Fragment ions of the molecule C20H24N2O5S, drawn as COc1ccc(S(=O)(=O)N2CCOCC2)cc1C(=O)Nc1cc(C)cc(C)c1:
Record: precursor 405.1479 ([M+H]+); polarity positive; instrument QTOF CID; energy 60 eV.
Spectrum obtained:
77.0386 605
79.0542 190
92.0258 105
95.0493 185
105.0336 106
120.0209 297
123.0444 385
134.0368 760
135.0445 761
150.0319 160
151.0396 630
196.0760 132
199.0064 109
199.0635 300
206.0608 142
210.0916 131
214.0876 203
220.0759 136
224.0713 999
238.0871 700
